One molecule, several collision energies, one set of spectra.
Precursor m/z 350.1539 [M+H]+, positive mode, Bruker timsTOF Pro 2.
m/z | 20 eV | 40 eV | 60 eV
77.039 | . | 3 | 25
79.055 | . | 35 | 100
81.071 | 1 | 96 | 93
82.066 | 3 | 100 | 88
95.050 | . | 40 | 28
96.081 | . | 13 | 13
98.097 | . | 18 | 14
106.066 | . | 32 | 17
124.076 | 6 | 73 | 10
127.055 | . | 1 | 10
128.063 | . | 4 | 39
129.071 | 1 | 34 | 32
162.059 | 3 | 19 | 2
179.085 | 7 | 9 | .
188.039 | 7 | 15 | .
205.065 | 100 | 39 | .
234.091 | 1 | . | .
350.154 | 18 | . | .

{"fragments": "188.039 C7H10NO3S+; 162.059 C6H12NO2S+; 129.071 C10H9+; 128.063 C10H8+; 127.055 C10H7+; 124.076 C7H10NO+; 106.066 C7H8N+; 98.097 C6H12N+", "formula": "C17H23N3O3S", "smiles": "NS(=O)(=O)CC1CCN(C(=O)NC2C3Cc4ccccc4C32)CC1"}
